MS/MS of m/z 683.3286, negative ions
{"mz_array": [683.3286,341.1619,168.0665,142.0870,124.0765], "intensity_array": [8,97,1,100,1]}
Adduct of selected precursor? [2M-H]-. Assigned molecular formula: C18H22N4O3. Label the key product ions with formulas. 341.1619 C18H21N4O3-; 142.0870 C7H12NO2-. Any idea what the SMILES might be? Cc1nn(-c2ccccc2)cc1NC(=O)NC1CCC(C(=O)O)CC1. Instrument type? Bruker timsTOF Pro 2. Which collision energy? stepped 20/40/60 eV. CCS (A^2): 285.4.
